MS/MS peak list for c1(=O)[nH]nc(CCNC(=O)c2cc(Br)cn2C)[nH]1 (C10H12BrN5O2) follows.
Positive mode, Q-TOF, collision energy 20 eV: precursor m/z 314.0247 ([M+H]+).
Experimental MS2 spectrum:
dominant [over 30%]:
185.955 155.057
intermediate [5 to 30%]:
112.051 314.026
minor [up to 5%]:
159.976
Collision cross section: 165.7
